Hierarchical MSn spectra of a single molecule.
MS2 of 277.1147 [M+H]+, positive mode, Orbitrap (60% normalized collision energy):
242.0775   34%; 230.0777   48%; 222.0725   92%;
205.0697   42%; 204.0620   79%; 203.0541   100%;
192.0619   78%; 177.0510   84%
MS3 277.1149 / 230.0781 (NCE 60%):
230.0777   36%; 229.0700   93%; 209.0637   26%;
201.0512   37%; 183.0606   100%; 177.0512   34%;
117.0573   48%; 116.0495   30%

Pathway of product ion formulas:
C15H15F2N2O+, minus CH5NO gives C14H10F2N+
What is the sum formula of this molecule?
C15H14F2N2O
Any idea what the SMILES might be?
c1c(F)cc(F)cc1-c1cncc(C2OCCC2N)c1
